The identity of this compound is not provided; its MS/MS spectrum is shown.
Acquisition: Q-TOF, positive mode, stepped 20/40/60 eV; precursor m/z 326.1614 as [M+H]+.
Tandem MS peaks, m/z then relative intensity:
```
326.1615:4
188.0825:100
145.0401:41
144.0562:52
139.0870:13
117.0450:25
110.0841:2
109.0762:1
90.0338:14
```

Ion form [M+H]+; neutral M computed as 326.1614 - 1.0073 = 325.1541.
We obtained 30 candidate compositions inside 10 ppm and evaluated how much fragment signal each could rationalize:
C17H19N5O2 +0.8 ppm, 100%
C14H20FN5O3 -2.8 ppm, 100%
C12H20ClN9 +3.4 ppm, 100%
C15H24N3O3P -4.3 ppm, 100%
C15H18F3N5 +8.3 ppm, 100%
C12H20ClN9 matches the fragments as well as C17H19N5O2; still, the formula is C17H19N5O2 (+0.8 ppm, RDBE 11).
Here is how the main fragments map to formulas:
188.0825 C10H10N3O+, loss of C7H10N2O
145.0401 C8H5N2O+, loss of C9H15N3O
144.0562 C8H6N3+, loss of C9H14N2O2
117.0450 C7H5N2+, loss of C10H15N3O2
90.0338 C6H4N+, loss of C11H16N4O2
Output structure Cc1n[nH]c(C)c1C1COCCN1C(=O)c1cccc2cn[nH]c12, formula C17H19N5O2.
